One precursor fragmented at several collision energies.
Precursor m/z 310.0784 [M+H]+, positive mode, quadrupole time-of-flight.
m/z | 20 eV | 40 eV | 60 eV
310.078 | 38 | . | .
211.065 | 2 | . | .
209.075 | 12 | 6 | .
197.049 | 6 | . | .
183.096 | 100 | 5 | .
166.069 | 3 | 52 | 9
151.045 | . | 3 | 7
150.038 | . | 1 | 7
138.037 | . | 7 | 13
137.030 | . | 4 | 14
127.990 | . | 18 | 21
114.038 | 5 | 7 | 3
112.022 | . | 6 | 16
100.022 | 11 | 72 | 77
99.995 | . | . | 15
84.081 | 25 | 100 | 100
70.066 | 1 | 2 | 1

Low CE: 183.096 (C9H15N2S+) most intense. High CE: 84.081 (C5H10N+) most intense.
FRAGMENTS	209.075 C10H13N2OS+, 183.096 C9H15N2S+, 166.069 C9H12NS+, 138.037 C7H8NS+, 137.030 C7H7NS+, 127.990 C5H3ClNO+, 112.022 C5H6NS+, 100.022 C4H6NS+
FORMULA	C14H16ClN3OS
SMILES	Cc1csc(C2CCCCN2C(=O)c2cc(Cl)c[nH]2)n1
